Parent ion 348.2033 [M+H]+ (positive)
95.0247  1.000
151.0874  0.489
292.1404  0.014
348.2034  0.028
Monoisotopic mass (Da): 347.1957
Which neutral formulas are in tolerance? C17H25N5O3 (+0.8 ppm), C14H26FN5O4 (-2.5 ppm), C12H26ClN9O (+3.3 ppm), C17H30FNO3S (+8.6 ppm); 23 CHNOPSFCl formulas within 10 ppm
What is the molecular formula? C17H25N5O3
Assign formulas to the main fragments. 151.0874 C8H11N2O+; 95.0247 C4H3N2O+
Best-matching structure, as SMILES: CC(C)c1nnc(C2COCCN2C(=O)c2cnn(C(C)(C)C)c2)o1
Assigned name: 4-(1-tert-butyl-1H-pyrazole-4-carbonyl)-3-[5-(propan-2-yl)-1,3,4-oxadiazol-2-yl]morpholine
Instrument: Bruker timsTOF Pro 2
Which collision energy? 20/40/60 eV combined
Collision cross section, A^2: 190.3
